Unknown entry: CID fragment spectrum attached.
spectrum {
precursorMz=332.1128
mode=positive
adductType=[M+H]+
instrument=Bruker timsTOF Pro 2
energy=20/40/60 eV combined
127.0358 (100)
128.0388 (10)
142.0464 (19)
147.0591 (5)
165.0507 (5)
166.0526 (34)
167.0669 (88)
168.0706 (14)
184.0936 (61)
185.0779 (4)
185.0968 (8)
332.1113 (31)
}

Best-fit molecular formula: C15H19F2NO3S. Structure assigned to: N-[cyclopropyl(2,5-difluorophenyl)methyl]-2-(propane-1-sulfonyl)acetamide. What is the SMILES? CCCS(=O)(=O)CC(=O)NC(c1cc(F)ccc1F)C1CC1.
